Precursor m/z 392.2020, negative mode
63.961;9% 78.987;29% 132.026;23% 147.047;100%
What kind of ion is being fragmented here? [M-H]-
Molecular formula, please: C20H31N3O3S
Q: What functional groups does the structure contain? amide; sulfone; tertiary amine; aniline nitrogen; benzene ring; piperazine
What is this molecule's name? 2-[1-(methanesulfonylmethyl)cyclopropyl]-N-[2-(4-phenylpiperazin-1-yl)propyl]acetamide
Structure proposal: CC(CNC(=O)CC1(CS(C)(=O)=O)CC1)N1CCN(c2ccccc2)CC1
Instrument: Bruker timsTOF Pro 2
CE: 40 eV
CCS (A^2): 202.2
